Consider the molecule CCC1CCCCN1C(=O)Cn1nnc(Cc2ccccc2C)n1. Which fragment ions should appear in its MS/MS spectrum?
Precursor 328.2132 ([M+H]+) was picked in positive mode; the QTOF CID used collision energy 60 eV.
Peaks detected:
77.040 45 C6H5+
82.066 43 C5H8N+
84.082 318 C5H10N+
93.071 45 C7H9+
95.087 346 C7H11+
97.089 37 C6H11N+
98.098 120 C6H12N+
103.055 114 C8H7+
105.071 62 C8H9+
112.113 999 C7H14N+
126.129 173 C8H16N+
130.066 35
